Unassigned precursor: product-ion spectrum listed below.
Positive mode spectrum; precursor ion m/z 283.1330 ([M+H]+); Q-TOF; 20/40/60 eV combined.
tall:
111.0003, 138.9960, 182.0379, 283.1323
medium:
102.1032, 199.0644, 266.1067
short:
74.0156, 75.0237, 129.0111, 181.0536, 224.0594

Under [M+H]+, neutral M equals 283.1330 - 1.0073 = 282.1257 Da.
Accurate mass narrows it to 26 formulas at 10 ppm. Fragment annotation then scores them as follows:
C8H16F2N6O3 +1.9 ppm, 97%
C11H18N6OS -2.0 ppm, 84%
C13H19ClN4O +3.5 ppm, 100%
C12H19N4O2P +4.1 ppm, 100%
C13H19ClN4O and C12H19N4O2P explain the fragments about equally well. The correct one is C13H19ClN4O (+3.5 ppm, RDBE 6).
Observed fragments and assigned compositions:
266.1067 C13H17ClN3O+, loss of ammonia (H3N)
224.0594 C10H11ClN3O+, loss of C3H9N
182.0379 C9H9ClNO+, loss of C4H11N3
138.9960 C7H4ClO+, loss of C6H16N4
111.0003 C6H4Cl+, loss of C7H16N4O
102.1032 C4H12N3+, loss of C9H8ClNO
Substructure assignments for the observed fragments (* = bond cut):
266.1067 *C(=NCCNC(=O)c1ccc(Cl)cc1)NC(C)C
224.0594 *C(N)=NCCNC(=O)c1ccc(Cl)cc1
182.0379 *CCNC(=O)c1ccc(Cl)cc1
138.9960 *C(=O)c1ccc(Cl)cc1
Answer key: N-[2-({amino[(propan-2-yl)amino]methylidene}amino)ethyl]-4-chlorobenzamide (C13H19ClN4O); SMILES CC(C)NC(N)=NCCNC(=O)c1ccc(Cl)cc1
